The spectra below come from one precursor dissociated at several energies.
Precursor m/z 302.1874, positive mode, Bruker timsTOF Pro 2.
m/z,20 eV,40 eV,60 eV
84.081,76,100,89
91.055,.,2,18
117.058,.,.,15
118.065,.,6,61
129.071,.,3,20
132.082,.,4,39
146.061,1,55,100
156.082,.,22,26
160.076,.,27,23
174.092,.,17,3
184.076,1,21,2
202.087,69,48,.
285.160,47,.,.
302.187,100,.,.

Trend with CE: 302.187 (C17H24N3O2+) dominant early, 146.061 (C9H8NO+) dominant late.
adduct: [M+H]+
formula: C17H23N3O2
smiles: NC1CCCN(C(=O)CCCc2ccc3c(c2)CC(=O)N3)C1
